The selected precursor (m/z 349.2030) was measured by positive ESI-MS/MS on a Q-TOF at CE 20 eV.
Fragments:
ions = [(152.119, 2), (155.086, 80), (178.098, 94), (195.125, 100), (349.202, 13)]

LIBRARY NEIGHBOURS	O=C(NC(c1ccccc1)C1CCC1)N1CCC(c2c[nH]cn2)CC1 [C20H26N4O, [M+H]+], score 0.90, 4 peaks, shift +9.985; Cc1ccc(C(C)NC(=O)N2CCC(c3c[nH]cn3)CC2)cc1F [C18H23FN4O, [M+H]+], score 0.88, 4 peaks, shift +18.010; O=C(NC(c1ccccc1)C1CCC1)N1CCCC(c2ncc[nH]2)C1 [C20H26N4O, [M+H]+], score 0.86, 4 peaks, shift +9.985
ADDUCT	[M+H]+
FORMULA	C21H24N4O
FRAGMENTS	195.125 C9H15N4O+; 178.098 C9H12N3O+; 155.086 C12H11+
SMILES	CC(NC(=O)N1CCC(c2c[nH]cn2)CC1)c1cccc2ccccc12
NAME	4-(1H-imidazol-4-yl)-N-[1-(naphthalen-1-yl)ethyl]piperidine-1-carboxamide
